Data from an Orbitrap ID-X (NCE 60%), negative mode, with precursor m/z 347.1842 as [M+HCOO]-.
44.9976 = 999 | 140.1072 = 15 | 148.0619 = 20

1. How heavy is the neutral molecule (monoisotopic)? 302.1855
2. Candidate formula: C15H22N6O
3. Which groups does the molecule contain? amide, pyrrolidine, pyrazole, pyrimidine
4. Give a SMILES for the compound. Cn1ncc2c(N3CCC(C(=O)NC(C)(C)C)C3)ncnc21
5. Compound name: N-tert-butyl-1-{1-methyl-1H-pyrazolo[3,4-d]pyrimidin-4-yl}pyrrolidine-3-carboxamide
